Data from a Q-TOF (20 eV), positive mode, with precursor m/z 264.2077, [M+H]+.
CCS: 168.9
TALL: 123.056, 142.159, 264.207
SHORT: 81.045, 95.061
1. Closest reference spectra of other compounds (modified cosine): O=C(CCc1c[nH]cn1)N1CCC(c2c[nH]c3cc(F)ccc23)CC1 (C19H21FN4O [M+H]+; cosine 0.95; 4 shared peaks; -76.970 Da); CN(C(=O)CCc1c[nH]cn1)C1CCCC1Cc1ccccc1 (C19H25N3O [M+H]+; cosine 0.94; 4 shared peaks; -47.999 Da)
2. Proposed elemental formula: C15H25N3O
3. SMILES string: CC(C)C1CCCN(C(=O)CCc2c[nH]cn2)CC1
